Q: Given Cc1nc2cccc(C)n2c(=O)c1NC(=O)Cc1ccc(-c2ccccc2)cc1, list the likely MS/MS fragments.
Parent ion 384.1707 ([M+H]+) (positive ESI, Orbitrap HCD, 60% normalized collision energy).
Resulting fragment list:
[92.0491, 5%]
[110.0597, 12%]
[132.0678, 7%] C8H8N2+
[133.0759, 4%] C8H9N2+
[135.0915, 10%]
[145.0758, 21%] C9H9N2+
[146.0836, 10%] C9H10N2+
[147.0915, 79%] C9H11N2+
[150.0915, 3%]
[162.1021, 7%] C9H12N3+
[167.0854, 100%] C13H11+
[175.0741, 3%] C9H9N3O+
[186.1026, 8%] C11H12N3+
[190.0975, 24%] C10H12N3O+
[192.0810, 6%] C14H10N+
[384.1721, 3%]
